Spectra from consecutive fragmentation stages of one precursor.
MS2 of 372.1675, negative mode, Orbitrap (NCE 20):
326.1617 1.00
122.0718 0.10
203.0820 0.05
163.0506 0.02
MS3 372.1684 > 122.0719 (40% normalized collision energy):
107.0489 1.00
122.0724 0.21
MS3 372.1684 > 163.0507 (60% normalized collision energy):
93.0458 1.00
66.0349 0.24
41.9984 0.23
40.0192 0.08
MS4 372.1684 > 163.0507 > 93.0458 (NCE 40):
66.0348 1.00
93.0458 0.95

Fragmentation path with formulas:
C18H22N5O4- -(C12H14N2O4)-> C6H8N3-
Question: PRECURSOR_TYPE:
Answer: [M+HCOO]-
Question: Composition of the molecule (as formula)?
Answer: C17H21N5O2
Question: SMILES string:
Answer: O=C(C)N1CCc2cc(C(=O)NC(C)c3n[nH]c(CC)n3)ccc21
Question: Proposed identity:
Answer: 1-acetyl-N-[1-(5-ethyl-1H-1,2,4-triazol-3-yl)ethyl]-2,3-dihydro-1H-indole-5-carboxamide
